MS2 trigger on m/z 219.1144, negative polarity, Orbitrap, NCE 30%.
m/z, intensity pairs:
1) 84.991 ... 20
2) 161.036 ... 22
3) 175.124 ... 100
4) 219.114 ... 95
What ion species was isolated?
[M-H]-
Neutral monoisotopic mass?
220.1212
Suggest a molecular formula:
C12H16N2O2
What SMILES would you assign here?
CC1CCCN(c2cc(C(=O)O)ccn2)C1
